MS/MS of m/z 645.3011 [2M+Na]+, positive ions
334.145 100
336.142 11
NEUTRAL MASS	311.1555
FORMULA	C16H25NO3S
FRAGMENTS	334.145 C16H25NNaO3S+
RDBE	5
INSTRUMENT	Bruker timsTOF Pro 2
COLLISION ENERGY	40 eV
CCS	268.5
